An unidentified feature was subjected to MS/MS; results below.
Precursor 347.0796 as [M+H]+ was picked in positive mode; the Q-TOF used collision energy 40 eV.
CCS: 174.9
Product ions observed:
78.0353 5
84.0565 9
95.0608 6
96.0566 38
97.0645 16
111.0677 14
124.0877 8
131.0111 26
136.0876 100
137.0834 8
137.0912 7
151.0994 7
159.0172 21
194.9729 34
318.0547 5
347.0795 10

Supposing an [M+H]+ ion, M works out to 347.0796 - 1.0073 = 346.0723 Da.
Entry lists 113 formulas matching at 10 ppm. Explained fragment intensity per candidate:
C12H12F2N4O6 -0.5 ppm, 100%
C17H15ClN2O4 +0.8 ppm, 100%
C16H15N2O5P +1.3 ppm, 100%
C13H13F3N4O2S +3.4 ppm, 98%
Coverage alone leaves C13H13F3N4O2S and C12H12F2N4O6 tied. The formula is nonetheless C13H13F3N4O2S (+3.4 ppm, RDBE 8).
With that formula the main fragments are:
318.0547 C12H11F3N3O2S+, loss of CH3N
194.9729 C6H2F3O2S+, loss of C7H12N4
131.0111 C6H2F3+, loss of C7H12N4O2S
84.0565 C3H6N3+, loss of C10H8F3NO2S
Give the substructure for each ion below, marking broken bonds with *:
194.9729 *S(=O)(=O)c1cc(F)c(F)c(F)c1
131.0111 *c1cc(F)c(F)c(F)c1
84.0565 *c1nnc(C)n1*
Structure: C1CC1n1c(C)nnc1CNS(=O)(=O)c1cc(F)c(F)c(F)c1 (C13H13F3N4O2S).
